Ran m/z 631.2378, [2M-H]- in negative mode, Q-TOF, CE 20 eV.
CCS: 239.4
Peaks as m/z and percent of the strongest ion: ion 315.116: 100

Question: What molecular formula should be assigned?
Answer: C17H17FN2O3
Question: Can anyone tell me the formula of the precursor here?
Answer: C34H33F2N4O6-
